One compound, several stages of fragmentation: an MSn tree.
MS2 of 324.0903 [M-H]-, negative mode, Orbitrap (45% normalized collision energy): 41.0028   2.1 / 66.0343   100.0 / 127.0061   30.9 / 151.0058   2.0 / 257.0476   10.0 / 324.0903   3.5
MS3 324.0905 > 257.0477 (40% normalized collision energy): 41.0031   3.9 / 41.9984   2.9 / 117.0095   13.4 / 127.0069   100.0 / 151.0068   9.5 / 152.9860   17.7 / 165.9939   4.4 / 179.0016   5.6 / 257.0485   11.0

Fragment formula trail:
C18H15ClN3O- -(C4H5N)-> C14H10ClN2O-
1. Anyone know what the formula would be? C18H16ClN3O
2. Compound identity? EiM08-39230
3. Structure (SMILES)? O=C(CC(c1ccccc1)n1cccc1)Nc1ccc(Cl)nc1
